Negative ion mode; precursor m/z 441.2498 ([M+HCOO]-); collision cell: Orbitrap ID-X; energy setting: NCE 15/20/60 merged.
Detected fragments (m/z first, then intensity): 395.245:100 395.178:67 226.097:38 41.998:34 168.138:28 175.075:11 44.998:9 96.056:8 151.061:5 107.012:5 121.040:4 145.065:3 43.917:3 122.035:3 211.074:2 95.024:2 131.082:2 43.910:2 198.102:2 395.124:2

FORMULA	C23H32N4O2
GROUPS	amide, benzene ring, pyrazole
SMILES	CC(C)C1CCC(C(=O)NC(Cc2ccccc2)C(=O)Nc2cnn(C)c2)CC1
